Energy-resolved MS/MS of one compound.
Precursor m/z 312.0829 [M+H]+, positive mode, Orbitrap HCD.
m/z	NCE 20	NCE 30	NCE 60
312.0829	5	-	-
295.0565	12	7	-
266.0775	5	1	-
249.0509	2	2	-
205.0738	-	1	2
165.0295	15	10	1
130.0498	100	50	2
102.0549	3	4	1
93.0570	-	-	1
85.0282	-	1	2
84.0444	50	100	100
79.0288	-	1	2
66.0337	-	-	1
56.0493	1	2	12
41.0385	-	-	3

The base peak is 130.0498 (C5H8NO3+) when the collision energy is low and 84.0444 (C4H6NO+) when it is high.
{"fragments": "295.0565 C12H11N2O7+; 165.0295 C7H5N2O3+; 130.0498 C5H8NO3+; 84.0444 C4H6NO+; 56.0493 C3H6N+", "formula": "C12H13N3O7", "smiles": "C(=O)(O)C(N)CCC(=O)Nc1ccc([N+](=O)[O-])c(C(=O)O)c1"}
